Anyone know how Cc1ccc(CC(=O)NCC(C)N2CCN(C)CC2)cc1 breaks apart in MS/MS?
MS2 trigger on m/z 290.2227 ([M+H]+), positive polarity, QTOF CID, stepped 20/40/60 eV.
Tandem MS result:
77.039 40
79.055 45
101.108 52
103.055 39
105.070 693
141.139 21
190.124 999
290.223 718
CCS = 173.8
